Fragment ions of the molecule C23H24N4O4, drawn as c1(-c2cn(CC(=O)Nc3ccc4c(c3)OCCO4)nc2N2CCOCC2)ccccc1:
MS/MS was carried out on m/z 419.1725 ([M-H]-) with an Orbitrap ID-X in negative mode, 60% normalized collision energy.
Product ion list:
peaks <- data.frame(mz = c(121.0163, 122.0240, 149.0110, 155.0607, 156.0685, 198.1030, 210.1040, 228.1131),
  intensity = c(15, 18, 100, 13, 7, 11, 7, 14),
  annotation = c(NA, NA, NA, "C10H7N2-", NA, "C12H12N3-", "C13H12N3-", "C13H14N3O-"))
